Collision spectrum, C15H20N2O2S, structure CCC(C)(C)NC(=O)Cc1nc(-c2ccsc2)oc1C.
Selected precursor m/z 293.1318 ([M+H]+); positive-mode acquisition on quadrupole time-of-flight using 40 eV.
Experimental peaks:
strong (>30%): 178.0327 [C9H8NOS+]
medium (5-30%): 206.0282 [C10H8NO2S+] 110.0068 110.9906
Ion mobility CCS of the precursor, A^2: 173.2
